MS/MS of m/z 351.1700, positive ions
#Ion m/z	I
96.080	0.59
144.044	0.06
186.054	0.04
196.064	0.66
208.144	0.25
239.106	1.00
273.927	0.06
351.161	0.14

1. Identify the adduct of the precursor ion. [M+H]+
2. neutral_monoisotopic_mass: 350.1622
3. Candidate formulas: C17H26F3O2P (+1.3 ppm), C16H23ClN6O (+1.5 ppm), C15H28Cl2N4O (-3.7 ppm), C9H25F2N6O4P (-4.5 ppm); 28 CHNOPSFCl formulas within 5 ppm
4. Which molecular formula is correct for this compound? C16H23ClN6O
5. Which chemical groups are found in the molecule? tertiary amine, piperidine, pyrimidine, aryl chloride
6. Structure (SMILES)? CC(C)c1noc(CN2CCC(N(C)c3ncc(Cl)cn3)CC2)n1
7. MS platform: Orbitrap ID-X
8. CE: 20% (normalized)
